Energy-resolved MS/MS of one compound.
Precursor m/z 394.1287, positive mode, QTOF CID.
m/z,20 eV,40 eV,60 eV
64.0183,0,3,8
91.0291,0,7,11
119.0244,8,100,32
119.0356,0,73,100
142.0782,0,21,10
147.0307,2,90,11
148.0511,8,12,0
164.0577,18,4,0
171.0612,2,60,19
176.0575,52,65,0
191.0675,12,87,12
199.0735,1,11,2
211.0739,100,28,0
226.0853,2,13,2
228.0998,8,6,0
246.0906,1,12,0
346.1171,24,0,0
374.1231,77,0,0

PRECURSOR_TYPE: [M+H]+
What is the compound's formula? C18H15F4N5O
Top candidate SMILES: O=C(c1ccc2[nH]nnc2n1)N1CCC(F)(c2ccccc2C(F)(F)F)CC1
Compound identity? 4-fluoro-1-{1H-[1,2,3]triazolo[4,5-b]pyridine-5-carbonyl}-4-[2-(trifluoromethyl)phenyl]piperidine
